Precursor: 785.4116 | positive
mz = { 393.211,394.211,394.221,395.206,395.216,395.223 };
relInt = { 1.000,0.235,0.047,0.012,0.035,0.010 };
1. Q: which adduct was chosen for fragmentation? [2M+H]+
2. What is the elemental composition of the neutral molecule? C23H25FN4O
3. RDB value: 13
4. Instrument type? Bruker timsTOF Pro 2
5. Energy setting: 20 eV
6. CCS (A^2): 289.1
